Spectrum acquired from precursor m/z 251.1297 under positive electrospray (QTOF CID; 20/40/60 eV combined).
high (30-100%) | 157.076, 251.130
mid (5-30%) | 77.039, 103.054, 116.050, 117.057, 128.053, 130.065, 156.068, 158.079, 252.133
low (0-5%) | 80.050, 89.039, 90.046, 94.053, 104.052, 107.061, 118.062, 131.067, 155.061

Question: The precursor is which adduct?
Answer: [M+H]+
Question: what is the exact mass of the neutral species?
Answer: 250.1218
Question: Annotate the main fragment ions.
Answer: 157.076 C10H9N2+; 156.068 C10H8N2+; 77.039 C6H5+
Question: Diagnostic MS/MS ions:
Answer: 77.039 = phenyl
Question: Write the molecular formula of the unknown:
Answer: C15H14N4
Question: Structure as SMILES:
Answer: c1ccc(-n2ccc(CNc3cccnc3)n2)cc1
